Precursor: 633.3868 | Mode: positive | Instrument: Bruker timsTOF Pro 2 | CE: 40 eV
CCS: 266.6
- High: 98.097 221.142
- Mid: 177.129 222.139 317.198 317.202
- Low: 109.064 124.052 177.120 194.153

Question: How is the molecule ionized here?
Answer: [2M+H]+
Question: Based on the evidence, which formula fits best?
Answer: C17H24N4O2
Question: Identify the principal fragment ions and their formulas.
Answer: 317.198 C17H25N4O2+, 221.142 C11H17N4O+, 177.129 C12H17O+, 124.052 C5H6N3O+, 98.097 C6H12N+
Question: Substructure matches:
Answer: urea; piperidine; furan; pyrazole
Question: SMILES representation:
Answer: CCc1ccc(C2CC(C)CCN2C(=O)Nc2cnn(C)c2)o1
